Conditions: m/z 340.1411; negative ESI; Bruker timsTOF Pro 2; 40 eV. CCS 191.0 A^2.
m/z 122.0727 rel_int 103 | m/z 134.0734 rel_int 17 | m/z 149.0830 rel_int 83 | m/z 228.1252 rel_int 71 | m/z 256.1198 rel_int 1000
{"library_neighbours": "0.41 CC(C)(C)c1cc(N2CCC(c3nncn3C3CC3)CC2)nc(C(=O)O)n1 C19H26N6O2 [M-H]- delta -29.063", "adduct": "[M-H]-", "formula": "C17H19N5O3", "fragments": "256.1198 C13H14N5O-; 149.0830 C7H9N4-; 122.0727 C6H8N3-", "smiles": "c1nnc(C2CCCN(C(=O)c3ccc(C(=O)O)cn3)C2)n1C1CC1", "name": "6-[3-(4-cyclopropyl-4H-1,2,4-triazol-3-yl)piperidine-1-carbonyl]pyridine-3-carboxylic acid"}
